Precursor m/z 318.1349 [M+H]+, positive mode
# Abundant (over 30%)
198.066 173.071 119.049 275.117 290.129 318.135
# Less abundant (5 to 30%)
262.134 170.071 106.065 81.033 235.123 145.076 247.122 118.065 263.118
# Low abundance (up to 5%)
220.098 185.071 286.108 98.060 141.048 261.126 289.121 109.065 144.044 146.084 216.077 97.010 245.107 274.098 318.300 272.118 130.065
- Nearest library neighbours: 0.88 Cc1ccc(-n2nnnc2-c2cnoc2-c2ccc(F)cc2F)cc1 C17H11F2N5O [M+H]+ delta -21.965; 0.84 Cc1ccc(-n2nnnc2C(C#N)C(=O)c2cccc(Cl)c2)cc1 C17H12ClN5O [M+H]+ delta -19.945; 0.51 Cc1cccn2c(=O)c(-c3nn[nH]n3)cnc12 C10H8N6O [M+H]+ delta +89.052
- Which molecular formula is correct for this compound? C18H15N5O
- Assign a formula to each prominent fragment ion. 286.108 C17H12N5+, 118.065 C8H8N+
- 2D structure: Cc1ccc(-c2oncc2-c2nnnn2-c2ccc(C)cc2)cc1
- Instrument: Orbitrap ID-X
- CE: NCE 20
